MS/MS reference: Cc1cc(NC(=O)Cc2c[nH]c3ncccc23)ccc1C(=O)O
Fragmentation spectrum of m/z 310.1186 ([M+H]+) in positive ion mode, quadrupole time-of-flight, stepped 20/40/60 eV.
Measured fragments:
mz,intensity,formula
77.039,4,C6H5+
104.050,12,C7H6N+
106.065,7,C7H8N+
131.061,100,C8H7N2+
134.060,24,C8H8NO+
159.056,5,C9H7N2O+
160.039,9,C9H6NO2+
292.109,18,C17H14N3O2+
310.119,78,C17H16N3O3+
CCS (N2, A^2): 185.3
